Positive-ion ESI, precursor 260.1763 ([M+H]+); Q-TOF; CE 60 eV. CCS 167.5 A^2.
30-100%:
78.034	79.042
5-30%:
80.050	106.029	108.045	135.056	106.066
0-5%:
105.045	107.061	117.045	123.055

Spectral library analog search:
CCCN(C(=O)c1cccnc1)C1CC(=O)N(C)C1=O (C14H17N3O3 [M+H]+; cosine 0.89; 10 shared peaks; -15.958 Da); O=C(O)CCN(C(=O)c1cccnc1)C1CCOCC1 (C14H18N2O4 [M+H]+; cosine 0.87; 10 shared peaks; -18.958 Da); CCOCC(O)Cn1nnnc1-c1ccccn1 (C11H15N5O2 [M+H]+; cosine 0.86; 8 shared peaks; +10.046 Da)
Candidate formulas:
C15H21N3O (+2.2 ppm), C14H26ClNO (-4.9 ppm), C10H21F4N3 (+7.2 ppm); 6 CHNOPSFCl formulas within 10 ppm
Formula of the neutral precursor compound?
C15H21N3O
Which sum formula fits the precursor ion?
C15H22N3O+
Please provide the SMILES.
CCC(CC)CN(CCC#N)C(=O)c1cccnc1
